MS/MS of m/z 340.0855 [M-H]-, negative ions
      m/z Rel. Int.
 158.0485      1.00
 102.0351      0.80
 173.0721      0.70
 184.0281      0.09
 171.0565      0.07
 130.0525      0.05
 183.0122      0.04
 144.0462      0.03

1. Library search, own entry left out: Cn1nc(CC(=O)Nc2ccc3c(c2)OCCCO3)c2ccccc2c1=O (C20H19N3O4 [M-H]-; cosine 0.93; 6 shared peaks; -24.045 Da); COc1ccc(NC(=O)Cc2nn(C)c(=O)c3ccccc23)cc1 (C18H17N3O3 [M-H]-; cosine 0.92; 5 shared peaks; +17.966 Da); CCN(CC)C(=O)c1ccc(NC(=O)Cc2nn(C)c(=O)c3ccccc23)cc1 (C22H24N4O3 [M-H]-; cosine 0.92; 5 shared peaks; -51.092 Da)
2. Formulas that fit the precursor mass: C13H21F2NO3S2 (-0.9 ppm), C18H16ClN3O2 (-1.0 ppm), C12H21Cl2F4NO (-2.5 ppm), C15H16FNO7 (+5.0 ppm); 76 CHNOPSFCl formulas within 10 ppm
3. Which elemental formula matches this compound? C18H16ClN3O2
4. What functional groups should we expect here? amide; benzene ring; aryl chloride
5. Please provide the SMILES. Cc1ccc(NC(=O)Cc2nn(C)c(=O)c3ccccc23)cc1Cl
6. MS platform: Bruker timsTOF Pro 2
7. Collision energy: 40 eV
8. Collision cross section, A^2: 195.9
